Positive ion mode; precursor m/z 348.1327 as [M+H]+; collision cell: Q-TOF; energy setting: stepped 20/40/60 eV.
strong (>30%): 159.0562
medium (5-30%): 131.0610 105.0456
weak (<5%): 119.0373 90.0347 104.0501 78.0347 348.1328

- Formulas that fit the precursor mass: C18H16F3N3O (+2.5 ppm), C15H20F3N3OS (-7.2 ppm), C11H22FNO10 (+7.6 ppm), C18H22NO4P (-9.3 ppm), C10H18ClN9O3 (+9.5 ppm); 71 CHNOPSFCl formulas within 10 ppm
- What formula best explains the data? C18H16F3N3O
- What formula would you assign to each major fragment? 159.0562 C9H7N2O+
- Detected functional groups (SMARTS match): amide, benzene ring, pyridine, imidazole, trifluoromethyl
- Give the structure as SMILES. Cc1nc(C(=O)N(C)Cc2cccc(C(F)(F)F)c2)c2ccccn12
